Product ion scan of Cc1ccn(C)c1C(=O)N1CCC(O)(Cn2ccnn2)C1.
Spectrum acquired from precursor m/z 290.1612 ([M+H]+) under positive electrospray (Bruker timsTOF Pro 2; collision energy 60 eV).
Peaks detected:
m/z                 relative abundance  ion
-----------------------------------------------------------
65.039              9                   C5H5+
67.055              14                  C5H7+
77.038              33                  C6H5+
78.033              8                   C5H4N+
92.051              3                   C6H6N+
93.058              23                  C6H7N+
94.065              49                  C6H8N+
122.061             100                 C7H8NO+
CCS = 161.8
